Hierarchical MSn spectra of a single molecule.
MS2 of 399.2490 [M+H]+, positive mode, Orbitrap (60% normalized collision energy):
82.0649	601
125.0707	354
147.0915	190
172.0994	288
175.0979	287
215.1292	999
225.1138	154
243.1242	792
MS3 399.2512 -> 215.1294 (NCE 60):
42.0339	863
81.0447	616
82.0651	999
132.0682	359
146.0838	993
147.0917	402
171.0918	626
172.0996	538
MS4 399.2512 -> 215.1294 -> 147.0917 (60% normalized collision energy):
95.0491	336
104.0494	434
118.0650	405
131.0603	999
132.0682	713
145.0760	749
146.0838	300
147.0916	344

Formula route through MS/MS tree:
C21H31N6O2+ -(C9H16N2O2)-> C12H15N4+ -(C3H4N2)-> C9H11N2+
formula: C21H30N6O2
smiles: CC(=O)N1CCC(CN(C)C(=O)c2cn(-c3nc(C)cc(C)n3)nc2C(C)C)C1
